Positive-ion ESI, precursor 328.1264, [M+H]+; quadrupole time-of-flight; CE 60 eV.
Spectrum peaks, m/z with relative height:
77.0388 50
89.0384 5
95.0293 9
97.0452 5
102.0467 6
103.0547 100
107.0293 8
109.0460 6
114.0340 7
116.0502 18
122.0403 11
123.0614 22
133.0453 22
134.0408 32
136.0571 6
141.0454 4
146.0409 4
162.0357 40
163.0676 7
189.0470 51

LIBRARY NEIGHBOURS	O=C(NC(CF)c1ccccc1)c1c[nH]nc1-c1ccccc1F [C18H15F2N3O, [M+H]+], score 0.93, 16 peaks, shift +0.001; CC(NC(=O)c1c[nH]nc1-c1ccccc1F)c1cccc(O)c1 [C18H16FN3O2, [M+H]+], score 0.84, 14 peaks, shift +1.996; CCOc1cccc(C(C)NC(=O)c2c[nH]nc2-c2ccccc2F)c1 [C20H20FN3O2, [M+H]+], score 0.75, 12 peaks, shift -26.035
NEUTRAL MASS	327.1183
FORMULA	C18H15F2N3O
FRAGMENTS	189.0470 C10H6FN2O+; 103.0547 C8H7+; 77.0388 C6H5+
DIAGNOSTIC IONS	77.0388 = phenyl
SMILES	Fc1cccc(C(C)NC(=O)c2c[nH]nc2-c2ccccc2F)c1
